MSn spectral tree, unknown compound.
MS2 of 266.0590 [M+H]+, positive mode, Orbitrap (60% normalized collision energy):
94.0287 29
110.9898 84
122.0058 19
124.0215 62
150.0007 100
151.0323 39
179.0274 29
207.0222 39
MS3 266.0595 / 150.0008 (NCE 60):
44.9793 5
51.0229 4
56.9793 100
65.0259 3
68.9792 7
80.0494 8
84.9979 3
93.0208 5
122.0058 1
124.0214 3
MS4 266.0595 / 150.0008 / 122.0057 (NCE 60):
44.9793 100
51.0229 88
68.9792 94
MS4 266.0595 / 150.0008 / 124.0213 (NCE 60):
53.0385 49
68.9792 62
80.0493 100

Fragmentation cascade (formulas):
C11H12N3O3S+, minus C4H8N2O2 gives C7H4NOS+, minus CO gives C6H4NS+
1. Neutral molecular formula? C11H11N3O3S
2. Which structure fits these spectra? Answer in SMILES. CNC(=O)CNC(=O)c1cnc(-c2ccco2)s1
